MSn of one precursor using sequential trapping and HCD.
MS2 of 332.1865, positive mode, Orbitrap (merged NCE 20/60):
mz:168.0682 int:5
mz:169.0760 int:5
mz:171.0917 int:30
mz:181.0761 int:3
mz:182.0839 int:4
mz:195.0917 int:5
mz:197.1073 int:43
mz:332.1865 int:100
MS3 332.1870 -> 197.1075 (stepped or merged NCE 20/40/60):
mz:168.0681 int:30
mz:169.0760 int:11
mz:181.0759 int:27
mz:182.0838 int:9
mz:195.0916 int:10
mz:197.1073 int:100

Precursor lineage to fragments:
C20H22N5+ -(C7H9N3)-> C13H13N2+
{"adduct": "[M+H]+", "formula": "C20H21N5", "smiles": "c1cnc2nc(C3CCN(c4ccnc(C5CC5)n4)CC3)ccc2c1", "name": "2-[1-(2-cyclopropylpyrimidin-4-yl)piperidin-4-yl]-1,8-naphthyridine"}
